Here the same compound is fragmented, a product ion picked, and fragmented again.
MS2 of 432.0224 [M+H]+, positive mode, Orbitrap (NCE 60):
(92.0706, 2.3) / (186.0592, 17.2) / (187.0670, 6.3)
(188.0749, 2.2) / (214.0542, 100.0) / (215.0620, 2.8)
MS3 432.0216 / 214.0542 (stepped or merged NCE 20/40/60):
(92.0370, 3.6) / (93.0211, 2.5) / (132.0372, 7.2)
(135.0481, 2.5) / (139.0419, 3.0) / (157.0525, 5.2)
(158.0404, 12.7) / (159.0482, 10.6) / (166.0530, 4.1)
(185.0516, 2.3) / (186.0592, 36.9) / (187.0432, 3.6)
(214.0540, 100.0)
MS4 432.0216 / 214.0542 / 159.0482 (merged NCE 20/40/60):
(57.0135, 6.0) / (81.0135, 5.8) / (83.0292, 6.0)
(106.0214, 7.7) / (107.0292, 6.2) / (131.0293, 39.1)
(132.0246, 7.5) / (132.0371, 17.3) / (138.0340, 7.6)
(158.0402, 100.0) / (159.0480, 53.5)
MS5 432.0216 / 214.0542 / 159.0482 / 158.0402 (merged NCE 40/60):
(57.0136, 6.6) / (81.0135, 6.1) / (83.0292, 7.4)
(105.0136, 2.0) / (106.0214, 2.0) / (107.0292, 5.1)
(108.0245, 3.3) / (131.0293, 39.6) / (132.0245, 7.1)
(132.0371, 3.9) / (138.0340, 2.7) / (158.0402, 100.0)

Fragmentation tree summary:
C15H16FIN3O3+, minus C3H9INO2 gives C12H7FN2O+, minus C2HNO gives C10H6FN+, minus H gives C10H5FN+
Q: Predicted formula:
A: C15H15FIN3O3
Q: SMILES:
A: O=C(NCC(O)CO)c1ccncc1Nc1ccc(I)cc1F
Q: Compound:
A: Pimasertib
